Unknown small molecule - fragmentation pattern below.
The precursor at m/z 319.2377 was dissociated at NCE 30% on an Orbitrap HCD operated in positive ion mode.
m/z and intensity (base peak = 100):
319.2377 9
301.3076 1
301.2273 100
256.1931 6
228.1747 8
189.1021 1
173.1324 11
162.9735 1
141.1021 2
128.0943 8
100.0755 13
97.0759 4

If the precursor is [M+H]+, then M = 319.2377 - 1.0073 = 318.2304 Da.
Note: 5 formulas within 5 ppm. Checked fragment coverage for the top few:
C19H30N2O2 -1.0 ppm, 99%
C12H27FN8O +3.9 ppm, 33%
C16H31FN2O3 -4.5 ppm, 18%
With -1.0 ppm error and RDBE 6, C19H30N2O2 fits the fragments better than the alternatives.
Subformula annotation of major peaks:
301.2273 C19H29N2O+, loss of water (H2O)
228.1747 C16H22N+, loss of C3H9NO2
173.1324 C13H17+, loss of C6H14N2O2
128.0943 C6H12N2O+, loss of C13H19O
100.0755 C5H10NO+, loss of C14H21NO
Confirmed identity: 1-(4-cyclopentylphenyl)-2-[4-(2-hydroxyethyl)-1-piperazinyl]ethanol, C19H30N2O2, C1(c2ccc(C(O)CN3CCN(CCO)CC3)cc2)CCCC1
